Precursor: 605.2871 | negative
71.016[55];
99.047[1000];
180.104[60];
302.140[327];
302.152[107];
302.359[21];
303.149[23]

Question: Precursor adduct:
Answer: [2M-H]-
Question: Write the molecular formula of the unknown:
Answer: C14H22FNO5
Question: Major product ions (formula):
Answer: 99.047 C5H7O2-, 71.016 C3H3O2-
Question: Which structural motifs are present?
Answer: carboxylic acid; alcohol; carbamate; piperidine
Question: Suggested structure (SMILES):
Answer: O=C(OCCCF)N1CCCC(O)(C2(C(=O)O)CCC2)C1
Question: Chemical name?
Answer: 1-{1-[(3-fluoropropoxy)carbonyl]-3-hydroxypiperidin-3-yl}cyclobutane-1-carboxylic acid
Question: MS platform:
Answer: Bruker timsTOF Pro 2
Question: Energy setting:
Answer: 60 eV
Question: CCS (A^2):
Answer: 234.8
